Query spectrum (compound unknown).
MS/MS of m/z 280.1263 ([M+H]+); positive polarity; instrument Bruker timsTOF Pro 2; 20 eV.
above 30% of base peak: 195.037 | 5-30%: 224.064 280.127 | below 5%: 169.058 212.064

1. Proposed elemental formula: C14H15F2N3O
2. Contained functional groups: amide, benzene ring, imidazole
3. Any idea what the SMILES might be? CCC1CCN1C(=O)c1ccc2[nH]c(C(F)F)nc2c1
